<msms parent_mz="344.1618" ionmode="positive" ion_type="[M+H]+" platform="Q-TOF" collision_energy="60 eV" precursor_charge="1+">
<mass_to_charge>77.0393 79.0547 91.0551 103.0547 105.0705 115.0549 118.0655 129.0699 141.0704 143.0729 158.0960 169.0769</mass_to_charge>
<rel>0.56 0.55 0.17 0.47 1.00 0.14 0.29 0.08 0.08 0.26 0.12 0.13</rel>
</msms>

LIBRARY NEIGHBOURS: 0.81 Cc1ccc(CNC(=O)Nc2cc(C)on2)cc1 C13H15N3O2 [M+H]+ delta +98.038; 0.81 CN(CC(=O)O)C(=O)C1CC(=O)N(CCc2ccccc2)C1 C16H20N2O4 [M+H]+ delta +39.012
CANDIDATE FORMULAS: C10H23ClFN7O3 (+3.0 ppm), C18H21N3O4 (+3.8 ppm), C16H23F2N3OS (+4.5 ppm), C15H22F5NO2 (-7.4 ppm), C11H26FN5O2S2 (+9.7 ppm); 50 CHNOPSFCl formulas within 10 ppm
FORMULA: C18H21N3O4
SMILES: COCc1cccc(CN2C(=O)CC(C(=O)O)C2c2cnn(C)c2)c1
NAME: 1-{[3-(methoxymethyl)phenyl]methyl}-2-(1-methyl-1H-pyrazol-4-yl)-5-oxopyrrolidine-3-carboxylic acid
